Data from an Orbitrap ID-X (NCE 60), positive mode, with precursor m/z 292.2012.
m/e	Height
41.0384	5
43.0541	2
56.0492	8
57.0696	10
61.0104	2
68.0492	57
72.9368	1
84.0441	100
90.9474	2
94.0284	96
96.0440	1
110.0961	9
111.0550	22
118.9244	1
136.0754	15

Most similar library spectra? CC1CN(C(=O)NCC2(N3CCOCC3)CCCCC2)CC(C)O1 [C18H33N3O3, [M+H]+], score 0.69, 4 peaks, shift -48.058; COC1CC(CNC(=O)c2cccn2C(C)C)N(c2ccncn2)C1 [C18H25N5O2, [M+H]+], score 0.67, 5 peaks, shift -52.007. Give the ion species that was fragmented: [M+H]+. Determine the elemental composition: C16H25N3O2. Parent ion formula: C16H26N3O2+. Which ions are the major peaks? 94.0284 C5H4NO+, 84.0441 C4H6NO+, 68.0492 C4H6N+. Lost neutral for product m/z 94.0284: C11H22N2O. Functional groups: amide; lactam. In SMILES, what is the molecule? N(C(=O)c1cccn1C(C)C)C1CC(=O)N(C(C)(C)C)C1.
